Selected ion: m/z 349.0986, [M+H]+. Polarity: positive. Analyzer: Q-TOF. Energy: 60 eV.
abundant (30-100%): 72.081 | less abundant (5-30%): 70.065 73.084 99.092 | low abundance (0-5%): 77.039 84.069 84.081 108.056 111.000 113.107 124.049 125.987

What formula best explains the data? C14H21ClN2O4S. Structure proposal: CCN1CCN(S(=O)(=O)c2cc(OC)c(Cl)cc2OC)CC1.
